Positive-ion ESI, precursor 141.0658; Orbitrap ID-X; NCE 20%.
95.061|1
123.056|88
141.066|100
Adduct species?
[M+H]+
Candidate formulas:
C6H8N2O2 (-0.4 ppm)
What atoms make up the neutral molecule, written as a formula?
C6H8N2O2
Major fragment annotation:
123.056 C6H7N2O+
Inferred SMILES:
n1c(C(=O)O)c(C)cn1C
